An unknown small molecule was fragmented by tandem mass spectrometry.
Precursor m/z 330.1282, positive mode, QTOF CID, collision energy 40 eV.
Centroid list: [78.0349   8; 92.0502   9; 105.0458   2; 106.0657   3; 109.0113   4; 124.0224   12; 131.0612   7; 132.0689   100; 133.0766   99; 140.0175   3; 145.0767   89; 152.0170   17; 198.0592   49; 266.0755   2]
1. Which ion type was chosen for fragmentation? [M+H]+
2. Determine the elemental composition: C17H19N3O2S
3. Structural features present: aniline nitrogen, benzene ring, pyridine, imidazole
4. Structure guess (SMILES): CCS(=O)(=O)c1ccccc1NCCc1cn2ccccc2n1
